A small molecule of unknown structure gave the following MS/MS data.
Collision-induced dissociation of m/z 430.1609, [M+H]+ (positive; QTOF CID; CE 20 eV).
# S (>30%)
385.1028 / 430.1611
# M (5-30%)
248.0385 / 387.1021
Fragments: 385.1028 C20H18FN2O3S+, 248.0385 C12H10NO3S+
Formula: C22H24FN3O3S
Rdbe: 12
Smiles: COc1ccc(-c2nc(C(=O)NCC(c3cccc(F)c3)N(C)C)cs2)cc1OC
Name: 2-(3,4-dimethoxyphenyl)-N-[2-(dimethylamino)-2-(3-fluorophenyl)ethyl]-1,3-thiazole-4-carboxamide
